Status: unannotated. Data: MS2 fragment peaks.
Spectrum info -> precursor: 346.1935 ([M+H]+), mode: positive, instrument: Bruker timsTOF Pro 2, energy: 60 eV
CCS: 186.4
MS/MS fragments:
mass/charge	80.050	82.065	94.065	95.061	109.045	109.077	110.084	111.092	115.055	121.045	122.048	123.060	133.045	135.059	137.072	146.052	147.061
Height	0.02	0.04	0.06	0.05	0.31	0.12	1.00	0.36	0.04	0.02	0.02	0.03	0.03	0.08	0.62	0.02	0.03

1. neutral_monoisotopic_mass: 345.1853
2. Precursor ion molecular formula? C19H25FN3O2+
3. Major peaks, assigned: 111.092 C6H11N2+; 110.084 C6H10N2+; 109.045 C7H6F+
4. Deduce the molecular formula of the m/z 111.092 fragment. C6H11N2+
5. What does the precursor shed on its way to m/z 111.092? C13H14FNO2
6. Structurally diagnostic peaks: 109.045 = fluorobenzyl
7. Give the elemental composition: C19H24FN3O2
8. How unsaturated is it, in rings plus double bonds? 9
9. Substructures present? amide, benzene ring, pyrazole, aryl fluoride
10. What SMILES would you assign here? C1CC(CNC(=O)c2c(C)nn(C)c2C)(c2ccc(F)cc2)CCO1
